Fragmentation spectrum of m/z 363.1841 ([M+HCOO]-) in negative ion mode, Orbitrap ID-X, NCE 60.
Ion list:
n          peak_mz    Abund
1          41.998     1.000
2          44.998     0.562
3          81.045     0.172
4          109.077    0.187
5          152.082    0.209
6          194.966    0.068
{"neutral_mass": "318.1856", "precursor_ion": "C18H24FN4O3-", "fragments": "152.082 C7H10N3O-; 109.077 C6H9N2-; 41.998 CNO-", "diagnostic_ions": "41.998 = cyanate", "formula": "C17H23FN4O", "rdbe": "8", "groups": "amide; tertiary amine; benzene ring; pyrazole; aryl fluoride", "smiles": "CCCc1cc(C(=O)NCC(c2cccc(F)c2)N(C)C)n[nH]1"}
